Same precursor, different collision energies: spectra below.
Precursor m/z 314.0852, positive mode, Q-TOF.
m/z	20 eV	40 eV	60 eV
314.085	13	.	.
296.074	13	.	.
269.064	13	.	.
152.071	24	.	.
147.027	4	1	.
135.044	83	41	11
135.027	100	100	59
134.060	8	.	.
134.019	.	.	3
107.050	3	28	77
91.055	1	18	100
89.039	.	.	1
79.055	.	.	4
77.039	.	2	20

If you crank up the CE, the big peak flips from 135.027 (C8H7S+) to 91.055 (C7H7+).
{"adduct": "[M+H]+", "fragments": "296.074 C17H14NO2S+, 152.071 C8H10NO2+, 135.044 C8H7O2+, 135.027 C8H7S+, 107.050 C7H7O+, 91.055 C7H7+, 77.039 C6H5+", "formula": "C17H15NO3S", "smiles": "O=C(O)c1ccc(CNC(=O)C2CSc3ccccc32)cc1", "name": "4-{[(2,3-dihydro-1-benzothiophen-3-yl)formamido]methyl}benzoic acid"}
